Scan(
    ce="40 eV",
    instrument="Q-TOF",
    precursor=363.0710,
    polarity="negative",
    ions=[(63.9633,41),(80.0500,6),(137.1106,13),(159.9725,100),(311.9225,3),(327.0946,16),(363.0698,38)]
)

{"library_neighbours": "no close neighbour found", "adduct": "[M-H]-", "candidate_formulas": "C15H22Cl2N2O2S (+1.0 ppm), C16H19F3O2S2 (+1.2 ppm), C10H14ClFN8O4 (-7.6 ppm), C9H14F2N10S2 (-8.1 ppm); 146 CHNOPSFCl formulas within 10 ppm", "formula": "C15H22Cl2N2O2S", "fragments": "327.0946 C15H20ClN2O2S-; 80.0500 C5H6N-; 63.9633 O2S-", "smiles": "CC1(C)CC(NS(=O)(=O)c2ccc(Cl)cc2Cl)CC(C)(C)N1"}
